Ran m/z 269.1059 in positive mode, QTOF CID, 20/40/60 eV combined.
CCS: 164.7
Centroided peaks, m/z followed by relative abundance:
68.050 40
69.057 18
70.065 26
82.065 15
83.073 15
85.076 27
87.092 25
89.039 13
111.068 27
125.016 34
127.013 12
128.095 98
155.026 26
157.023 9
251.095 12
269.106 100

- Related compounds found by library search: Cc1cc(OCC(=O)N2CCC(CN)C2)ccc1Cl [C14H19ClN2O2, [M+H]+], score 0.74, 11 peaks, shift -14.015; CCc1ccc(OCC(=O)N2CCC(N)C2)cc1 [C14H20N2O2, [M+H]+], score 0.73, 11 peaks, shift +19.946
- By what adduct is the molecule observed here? [M+H]+
- Which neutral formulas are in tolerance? C13H17ClN2O2 (+2.9 ppm), C9H10F2N8 (-3.8 ppm), C8H18Cl2N6 (+6.1 ppm), C6H14ClFN8O (+8.6 ppm); 24 CHNOPSFCl formulas within 10 ppm
- Which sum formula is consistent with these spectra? C13H17ClN2O2
- Annotated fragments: 128.095 C6H12N2O+, 125.016 C7H6Cl+, 68.050 C4H6N+
- Compound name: 1-(3-aminopyrrolidin-1-yl)-2-(4-chloro-2-methylphenoxy)ethan-1-one
- Putative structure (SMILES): Cc1cc(Cl)ccc1OCC(=O)N1CCC(N)C1
